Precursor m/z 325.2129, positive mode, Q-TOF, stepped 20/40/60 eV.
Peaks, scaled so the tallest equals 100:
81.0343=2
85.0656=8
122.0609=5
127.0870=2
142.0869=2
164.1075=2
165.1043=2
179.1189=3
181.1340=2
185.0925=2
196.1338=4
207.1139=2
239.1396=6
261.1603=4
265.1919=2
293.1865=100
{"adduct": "[M+H]+", "candidate_formulas": "C17H28N2O4 (+2.2 ppm), C15H33FN2S2 (-4.0 ppm), C12H29ClN6O2 (+4.8 ppm), C12H26F2N6O2 (-9.0 ppm), C15H27F3N2O2 (+9.7 ppm); 22 CHNOPSFCl formulas within 10 ppm", "formula": "C17H28N2O4", "fragments": "293.1865 C16H25N2O3+; 261.1603 C15H21N2O2+; 239.1396 C12H19N2O3+; 122.0609 C7H8NO+; 85.0656 C5H9O+", "smiles": "COC(C(=O)N1CCN(C(=O)C(OC)C2CC2)C(C)C1)C1CC1", "name": "2-cyclopropyl-1-[4-(2-cyclopropyl-2-methoxyacetyl)-2-methylpiperazin-1-yl]-2-methoxyethan-1-one"}
